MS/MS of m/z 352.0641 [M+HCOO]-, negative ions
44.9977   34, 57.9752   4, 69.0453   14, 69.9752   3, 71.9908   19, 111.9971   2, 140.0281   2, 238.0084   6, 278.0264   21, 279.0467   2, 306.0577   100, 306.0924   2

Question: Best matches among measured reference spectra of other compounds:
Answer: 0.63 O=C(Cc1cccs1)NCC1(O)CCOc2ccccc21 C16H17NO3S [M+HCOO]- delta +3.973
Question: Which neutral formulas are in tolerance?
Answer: C13H14ClN5S (+0.2 ppm), C8H17ClF2N3O3P (-1.7 ppm), C11H16ClFN3O2P (+2.0 ppm); 30 CHNOPSFCl formulas within 5 ppm
Question: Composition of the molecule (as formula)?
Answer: C13H14ClN5S
Question: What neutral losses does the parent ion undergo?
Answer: CH2O2 (formic acid from the adduct) to 306.0577
Question: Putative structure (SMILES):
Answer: N(Cc1nnc(SCC#N)n1CC)c1ccc(Cl)cc1
Question: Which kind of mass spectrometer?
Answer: Orbitrap ID-X
Question: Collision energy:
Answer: merged NCE 15/20/60
